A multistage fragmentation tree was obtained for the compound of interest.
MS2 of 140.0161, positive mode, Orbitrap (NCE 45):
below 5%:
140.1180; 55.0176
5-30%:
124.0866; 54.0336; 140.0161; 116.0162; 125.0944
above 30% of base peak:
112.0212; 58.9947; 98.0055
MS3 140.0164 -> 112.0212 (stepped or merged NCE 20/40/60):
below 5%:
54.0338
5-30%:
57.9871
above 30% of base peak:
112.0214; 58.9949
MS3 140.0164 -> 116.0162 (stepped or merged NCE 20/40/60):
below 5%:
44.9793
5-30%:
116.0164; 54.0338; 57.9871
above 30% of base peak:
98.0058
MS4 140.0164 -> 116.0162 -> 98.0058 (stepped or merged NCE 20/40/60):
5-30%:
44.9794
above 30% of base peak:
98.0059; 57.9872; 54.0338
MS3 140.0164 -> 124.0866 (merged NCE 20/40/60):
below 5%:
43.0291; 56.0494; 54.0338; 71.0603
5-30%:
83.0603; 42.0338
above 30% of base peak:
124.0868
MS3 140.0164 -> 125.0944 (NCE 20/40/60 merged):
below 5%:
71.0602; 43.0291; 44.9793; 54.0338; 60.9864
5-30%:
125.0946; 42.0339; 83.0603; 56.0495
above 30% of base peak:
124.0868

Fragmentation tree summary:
C6H6NOS+ -(CO)-> C5H6NS+
C6H6NOS+ -(C2)-> C4H6NOS+ -(H2O)-> C4H4NS+
{"adduct": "[M+H-H2O]+", "formula": "C6H7NO2S", "smiles": "O=C(O)CCc1nccs1", "name": "3-(2-Thiazolyl)propionic acid"}
